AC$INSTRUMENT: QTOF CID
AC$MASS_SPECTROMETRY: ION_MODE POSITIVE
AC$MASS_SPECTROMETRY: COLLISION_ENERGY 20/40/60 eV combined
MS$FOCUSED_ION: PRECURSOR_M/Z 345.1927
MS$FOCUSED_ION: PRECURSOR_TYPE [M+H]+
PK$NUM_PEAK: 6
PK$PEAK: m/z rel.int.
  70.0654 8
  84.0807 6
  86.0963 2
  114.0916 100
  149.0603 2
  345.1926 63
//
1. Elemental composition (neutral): C18H24N4O3
2. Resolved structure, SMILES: COc1cc(C(=O)Nc2ccn(CCN3CCOCC3)n2)ccc1C
3. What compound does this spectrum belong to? 3-methoxy-4-methyl-N-{1-[2-(morpholin-4-yl)ethyl]-1H-pyrazol-3-yl}benzamide
